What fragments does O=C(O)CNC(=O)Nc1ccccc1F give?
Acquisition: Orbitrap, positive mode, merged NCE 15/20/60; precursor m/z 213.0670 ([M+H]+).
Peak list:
76.039 100
110.040 10
83.029 7
90.034 5
138.035 2
